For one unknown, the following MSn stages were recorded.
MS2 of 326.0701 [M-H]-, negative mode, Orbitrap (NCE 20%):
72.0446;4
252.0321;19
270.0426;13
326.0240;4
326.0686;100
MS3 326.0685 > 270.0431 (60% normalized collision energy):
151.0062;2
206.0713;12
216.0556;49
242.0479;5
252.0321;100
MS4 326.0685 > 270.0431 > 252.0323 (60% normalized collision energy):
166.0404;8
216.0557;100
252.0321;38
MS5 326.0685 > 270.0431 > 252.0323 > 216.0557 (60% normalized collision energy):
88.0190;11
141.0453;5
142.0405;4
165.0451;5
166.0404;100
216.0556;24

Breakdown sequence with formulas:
C17H13ClN3O2- -(C3H4O)-> C14H9ClN3O- -(H2O)-> C14H7ClN3- -(ClH)-> C14H6N3-
1. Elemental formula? C17H14ClN3O2
2. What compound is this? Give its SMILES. c1cc2[nH]c(=O)c(-c3ccccc3NC(=O)CC)nc2cc1Cl
